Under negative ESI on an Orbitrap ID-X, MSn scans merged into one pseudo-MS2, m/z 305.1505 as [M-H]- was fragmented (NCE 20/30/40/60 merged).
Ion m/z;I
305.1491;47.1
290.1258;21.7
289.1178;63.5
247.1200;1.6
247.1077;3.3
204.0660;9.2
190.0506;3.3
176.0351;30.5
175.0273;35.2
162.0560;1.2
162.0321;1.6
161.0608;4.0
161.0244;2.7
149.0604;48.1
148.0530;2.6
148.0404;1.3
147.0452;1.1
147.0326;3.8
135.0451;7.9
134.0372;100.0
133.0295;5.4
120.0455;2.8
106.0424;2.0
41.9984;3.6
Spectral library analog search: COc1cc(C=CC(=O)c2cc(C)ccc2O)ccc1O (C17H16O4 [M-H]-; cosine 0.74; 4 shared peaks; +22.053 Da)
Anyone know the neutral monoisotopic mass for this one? 306.1580
What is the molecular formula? C16H22N2O4
What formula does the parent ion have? C16H21N2O4-
Formula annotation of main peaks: 289.1178 C15H17N2O4-; 176.0351 C9H6NO3-; 175.0273 C9H5NO3-; 149.0604 C9H9O2-; 134.0372 C8H6O2-
Propose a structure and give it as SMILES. COc1cc(C=CC(=O)NCCCCNC(C)=O)ccc1O
